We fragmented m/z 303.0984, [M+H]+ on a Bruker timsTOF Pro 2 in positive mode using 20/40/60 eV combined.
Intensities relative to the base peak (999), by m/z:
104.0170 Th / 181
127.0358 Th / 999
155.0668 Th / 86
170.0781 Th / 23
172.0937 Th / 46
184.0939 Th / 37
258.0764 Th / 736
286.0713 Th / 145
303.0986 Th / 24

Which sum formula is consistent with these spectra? C13H16F2N2O2S
Top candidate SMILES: Fc1cccc(F)c1CC(C)NC(=O)CSCC(N)=O
